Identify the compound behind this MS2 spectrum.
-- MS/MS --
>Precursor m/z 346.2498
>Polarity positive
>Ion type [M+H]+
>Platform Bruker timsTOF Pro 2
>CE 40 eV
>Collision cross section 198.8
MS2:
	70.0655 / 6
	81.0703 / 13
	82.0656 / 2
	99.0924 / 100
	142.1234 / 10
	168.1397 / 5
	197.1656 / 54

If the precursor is [M+H]+, then M = 346.2498 - 1.0073 = 345.2425 Da.
Of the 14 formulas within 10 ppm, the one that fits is C20H31N3O2 (+2.6 ppm, RDBE 7).
So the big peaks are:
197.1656 C11H21N2O+, loss of C9H11NO
142.1234 C8H16NO+, loss of C12H16N2O
99.0924 C5H11N2+, loss of C15H21NO2
81.0703 C6H9+, loss of C14H23N3O2
70.0655 C4H8N+, loss of C16H24N2O2
The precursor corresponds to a C20H31N3O2 species with structure Cc1ccccc1NC(=O)CCN1CCN(C(=O)CCC(C)C)CC1.
